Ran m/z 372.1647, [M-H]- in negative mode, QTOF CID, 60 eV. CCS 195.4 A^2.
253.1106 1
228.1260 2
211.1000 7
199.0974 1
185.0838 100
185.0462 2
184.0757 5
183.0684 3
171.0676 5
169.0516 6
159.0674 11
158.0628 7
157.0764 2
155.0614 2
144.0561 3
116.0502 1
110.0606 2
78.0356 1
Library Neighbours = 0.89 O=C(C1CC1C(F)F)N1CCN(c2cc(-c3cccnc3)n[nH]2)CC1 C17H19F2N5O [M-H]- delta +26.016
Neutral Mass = 373.1714
Formula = C19H21F2N5O
Smiles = O=C(N1CCN(c2cc(-c3cccnc3)n[nH]2)CC1)C12CCCC1C2(F)F
